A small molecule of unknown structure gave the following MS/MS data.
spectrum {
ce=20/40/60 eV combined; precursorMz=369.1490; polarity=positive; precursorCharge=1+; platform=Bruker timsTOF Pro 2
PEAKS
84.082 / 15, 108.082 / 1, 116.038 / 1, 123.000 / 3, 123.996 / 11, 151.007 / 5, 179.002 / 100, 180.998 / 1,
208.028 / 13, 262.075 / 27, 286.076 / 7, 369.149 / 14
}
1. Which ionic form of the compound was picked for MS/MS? [M+H]+
2. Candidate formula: C20H21ClN4O
3. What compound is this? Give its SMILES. Cc1cccc(NC2CCN(C(=O)c3n[nH]c4ccc(Cl)cc34)CC2)c1
